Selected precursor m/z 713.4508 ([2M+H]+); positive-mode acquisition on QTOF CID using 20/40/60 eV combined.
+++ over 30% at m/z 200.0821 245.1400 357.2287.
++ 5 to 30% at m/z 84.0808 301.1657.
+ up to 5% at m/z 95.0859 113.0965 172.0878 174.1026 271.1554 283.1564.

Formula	C20H28N4O2
Fragments	357.2287 C20H29N4O2+; 245.1400 C13H17N4O+; 200.0821 C11H10N3O+
Name	N-(2,2-dimethyloxan-4-yl)-N-ethyl-3-[(1-methyl-1H-pyrazol-4-yl)amino]benzamide
Smiles	c1c(Nc2cccc(C(=O)N(CC)C3CCOC(C)(C)C3)c2)cnn1C
